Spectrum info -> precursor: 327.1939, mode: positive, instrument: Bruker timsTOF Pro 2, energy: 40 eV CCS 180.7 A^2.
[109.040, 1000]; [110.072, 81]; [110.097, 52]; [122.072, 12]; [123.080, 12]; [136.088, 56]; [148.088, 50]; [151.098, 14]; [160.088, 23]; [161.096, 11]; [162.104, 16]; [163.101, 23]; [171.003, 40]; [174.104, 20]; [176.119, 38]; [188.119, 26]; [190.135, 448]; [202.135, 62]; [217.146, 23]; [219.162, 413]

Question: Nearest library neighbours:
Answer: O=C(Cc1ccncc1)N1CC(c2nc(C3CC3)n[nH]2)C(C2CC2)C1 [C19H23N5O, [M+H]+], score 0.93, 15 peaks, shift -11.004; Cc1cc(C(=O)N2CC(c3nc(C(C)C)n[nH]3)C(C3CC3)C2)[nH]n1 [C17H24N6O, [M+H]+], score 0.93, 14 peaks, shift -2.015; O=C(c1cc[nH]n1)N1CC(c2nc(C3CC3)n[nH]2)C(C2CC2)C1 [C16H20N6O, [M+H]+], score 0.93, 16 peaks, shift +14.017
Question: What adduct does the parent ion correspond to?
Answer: [M+H]+
Question: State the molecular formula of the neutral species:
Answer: C17H22N6O
Question: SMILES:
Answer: Cc1cc(C(=O)N2CC(c3nc(C4CC4)n[nH]3)C(C3CC3)C2)[nH]n1
